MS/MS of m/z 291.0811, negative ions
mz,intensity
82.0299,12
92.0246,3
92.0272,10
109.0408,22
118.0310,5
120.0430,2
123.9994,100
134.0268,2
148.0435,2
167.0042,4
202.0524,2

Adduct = [M-H]-
Formula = C14H16N2O3S
Fragments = 123.9994 C6H4OS-, 118.0310 C7H4NO-, 109.0408 C5H5N2O-, 92.0272 C6H4O-, 82.0299 C4H4NO-
Smiles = Cc1onc(C)c1CNC(=O)c1ccc(S(C)=O)cc1
Name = N-[(3,5-dimethyl-1,2-oxazol-4-yl)methyl]-4-methanesulfinylbenzamide
Instrument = Bruker timsTOF Pro 2
Collision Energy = 60 eV
Ccs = 173.1
